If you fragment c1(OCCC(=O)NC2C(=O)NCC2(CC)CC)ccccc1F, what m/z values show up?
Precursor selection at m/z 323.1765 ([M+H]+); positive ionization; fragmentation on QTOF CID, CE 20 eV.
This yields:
strong (>30%): 157.1339 323.1768 140.1076
medium (5-30%): 305.1665 100.1129 97.1019
weak (<5%): 167.0509 129.1390
CCS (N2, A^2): 171.0
